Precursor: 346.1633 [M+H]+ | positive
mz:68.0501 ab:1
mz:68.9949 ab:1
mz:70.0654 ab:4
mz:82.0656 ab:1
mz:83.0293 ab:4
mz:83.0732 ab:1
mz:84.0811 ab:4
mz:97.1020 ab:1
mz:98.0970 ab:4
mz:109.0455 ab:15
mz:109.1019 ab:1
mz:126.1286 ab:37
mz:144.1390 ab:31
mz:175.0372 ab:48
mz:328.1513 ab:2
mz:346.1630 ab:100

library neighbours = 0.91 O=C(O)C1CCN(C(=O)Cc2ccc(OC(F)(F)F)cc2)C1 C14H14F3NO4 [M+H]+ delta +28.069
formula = C17H22F3NO3
fragments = 175.0372 C8H6F3O+; 144.1390 C8H18NO+; 126.1286 C8H16N+; 98.0970 C6H12N+; 84.0811 C5H10N+; 70.0654 C4H8N+
smiles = CCCC1(CO)CCN(C(=O)Cc2cccc(OC(F)(F)F)c2)C1
instrument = Bruker timsTOF Pro 2
collision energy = 20/40/60 eV combined
ccs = 180.6
